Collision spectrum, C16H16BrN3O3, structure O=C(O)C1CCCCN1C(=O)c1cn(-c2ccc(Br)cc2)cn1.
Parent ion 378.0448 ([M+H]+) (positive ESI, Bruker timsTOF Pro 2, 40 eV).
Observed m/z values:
intense (>30%) at m/z 248.966 [C10H6BrN2O+].
moderate (5-30%) at m/z 84.082 [C5H10N+]	266.977.
faint (<5%) at m/z 142.053 [C9H6N2+]	170.048 [C10H6N2O+]	193.961.
Ion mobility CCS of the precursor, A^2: 185.2
